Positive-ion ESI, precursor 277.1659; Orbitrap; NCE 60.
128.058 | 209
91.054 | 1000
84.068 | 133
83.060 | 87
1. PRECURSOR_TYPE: [M+NH4]+
2. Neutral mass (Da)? 259.1321
3. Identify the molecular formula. C14H17N3O2
4. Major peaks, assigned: 128.058 C5H8N2O2+; 91.054 C7H7+; 84.068 C4H8N2+; 83.060 C4H7N2+
5. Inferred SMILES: N#CCC1CNCCN1C(=O)OCc1ccccc1
